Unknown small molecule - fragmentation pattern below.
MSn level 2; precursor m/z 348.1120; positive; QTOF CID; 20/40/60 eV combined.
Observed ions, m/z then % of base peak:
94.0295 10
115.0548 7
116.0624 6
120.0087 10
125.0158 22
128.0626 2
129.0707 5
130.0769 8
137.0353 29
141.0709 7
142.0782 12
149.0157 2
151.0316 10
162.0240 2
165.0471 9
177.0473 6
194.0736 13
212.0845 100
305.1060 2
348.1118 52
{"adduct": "[M+H]+", "formula": "C17H18ClN3O3", "smiles": "NC(=O)c1c[nH]c(C(=O)N2CC(CO)C(c3ccc(Cl)cc3)C2)c1"}
